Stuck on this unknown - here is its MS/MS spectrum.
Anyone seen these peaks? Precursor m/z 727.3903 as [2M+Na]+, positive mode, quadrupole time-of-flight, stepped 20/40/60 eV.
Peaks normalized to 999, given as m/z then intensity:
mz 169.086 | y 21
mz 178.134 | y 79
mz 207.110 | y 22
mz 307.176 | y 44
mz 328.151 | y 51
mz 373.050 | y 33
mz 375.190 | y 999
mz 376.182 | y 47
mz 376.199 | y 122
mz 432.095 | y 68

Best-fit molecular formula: C19H24N6O. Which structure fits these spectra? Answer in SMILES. CN(C)c1nc(CN(C)C2CCN(c3ccc(C#N)cc3)C2)cc(=O)[nH]1.
